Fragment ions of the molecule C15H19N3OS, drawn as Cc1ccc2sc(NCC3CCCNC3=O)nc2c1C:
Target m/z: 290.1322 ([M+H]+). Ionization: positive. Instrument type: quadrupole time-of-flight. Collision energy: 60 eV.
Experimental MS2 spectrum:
84.0817 95
112.0765 93
130.0658 79
137.0397 155
148.0221 209
149.0299 166
152.0535 76
162.0379 140
163.0408 270
164.0492 999
179.0644 222
191.0643 386
